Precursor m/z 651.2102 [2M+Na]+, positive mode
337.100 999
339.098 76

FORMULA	C14H19FN2O3S
INSTRUMENT	Bruker timsTOF Pro 2
COLLISION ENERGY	40 eV
CCS	236.5
